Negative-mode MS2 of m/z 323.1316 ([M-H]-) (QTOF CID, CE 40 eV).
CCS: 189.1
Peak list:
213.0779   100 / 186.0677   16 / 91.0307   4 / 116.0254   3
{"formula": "C18H17FN4O", "smiles": "c1cc(CNc2ccc(-c3nc(CC)cc(=O)[nH]3)cn2)ccc1F"}
